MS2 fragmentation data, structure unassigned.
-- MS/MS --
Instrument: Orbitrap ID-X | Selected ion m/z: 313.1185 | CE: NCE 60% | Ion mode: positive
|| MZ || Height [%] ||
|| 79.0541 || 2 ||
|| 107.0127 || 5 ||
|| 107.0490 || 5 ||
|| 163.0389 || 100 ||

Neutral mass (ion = [M+H]+): 313.1185 - 1.0073 = 312.1112 Da.
Mass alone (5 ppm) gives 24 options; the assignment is C17H16N2O4, error +0.7 ppm, RDBE 11.
Fragment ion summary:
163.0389 C9H7O3+, loss of C8H10N2O
107.0490 C7H7O+, loss of C10H10N2O3
107.0127 C6H3O2+, loss of C11H14N2O2
Structural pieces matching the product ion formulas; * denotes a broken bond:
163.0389 *C(=O)c1cccc2c1OCCO2
Identified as 4-{[1-(2,3-dihydro-1,4-benzodioxine-5-carbonyl)azetidin-3-yl]oxy}pyridine (C17H16N2O4); SMILES: O=C(c1cccc2c1OCCO2)N1CC(Oc2ccncc2)C1
Be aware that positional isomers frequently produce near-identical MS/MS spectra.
